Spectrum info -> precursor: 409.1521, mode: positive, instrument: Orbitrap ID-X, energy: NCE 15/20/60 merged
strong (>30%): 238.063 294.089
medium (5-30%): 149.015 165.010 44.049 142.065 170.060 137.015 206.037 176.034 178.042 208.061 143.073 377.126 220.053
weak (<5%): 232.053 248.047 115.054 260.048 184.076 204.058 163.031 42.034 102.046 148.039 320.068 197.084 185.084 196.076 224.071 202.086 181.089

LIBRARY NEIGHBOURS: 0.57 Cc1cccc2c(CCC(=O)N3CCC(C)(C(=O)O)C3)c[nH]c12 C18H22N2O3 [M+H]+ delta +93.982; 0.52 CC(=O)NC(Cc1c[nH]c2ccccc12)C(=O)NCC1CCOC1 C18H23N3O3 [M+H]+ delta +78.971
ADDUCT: [M+H]+
CANDIDATE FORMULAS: C20H25ClN2O5 (-0.9 ppm), C13H31Cl2N4O4P (-2.9 ppm), C13H30ClFN4O3S2 (+4.0 ppm); 86 CHNOPSFCl formulas within 5 ppm
FORMULA: C20H25ClN2O5
CLASS: Hydropyridines
SMILES: CCOC(=O)C1=C(COCCN)NC(C)=C(C(=O)OC)C1c1ccccc1Cl
NAME: Levamlodipine
